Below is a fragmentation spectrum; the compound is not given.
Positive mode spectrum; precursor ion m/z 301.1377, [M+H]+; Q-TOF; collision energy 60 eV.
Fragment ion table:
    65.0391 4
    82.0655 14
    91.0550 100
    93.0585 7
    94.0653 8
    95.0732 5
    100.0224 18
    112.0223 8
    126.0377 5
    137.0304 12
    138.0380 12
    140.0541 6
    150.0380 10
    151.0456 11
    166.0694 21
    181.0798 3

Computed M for [M+H]+: 301.1377 - 1.0073 = 300.1304
Accurate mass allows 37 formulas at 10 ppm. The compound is C17H20N2OS (+2.6 ppm, 9 rings plus double bonds).
Assign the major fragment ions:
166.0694 C9H12NS+, loss of C8H9NO
151.0456 C8H9NS+, loss of C9H12NO
150.0380 C8H8NS+, loss of C9H13NO
138.0380 C7H8NS+, loss of C10H13NO
137.0304 C7H7NS+, loss of C10H14NO
112.0223 C5H6NS+, loss of C12H15NO
100.0224 C4H6NS+, loss of C13H15NO
91.0550 C7H7+, loss of C10H14N2OS; benzyl/tropylium
82.0655 C5H8N+, loss of C12H13NOS
Portions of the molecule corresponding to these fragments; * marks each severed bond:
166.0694 *CCC(CC*)c1nc(C)cs1
112.0223 *C(*)c1nc(C)cs1
100.0224 *c1nc(C)cs1
91.0550 *Cc1ccccc1
In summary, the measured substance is Cc1csc(C2CCN(C(=O)Cc3ccccc3)CC2)n1, of composition C17H20N2OS.
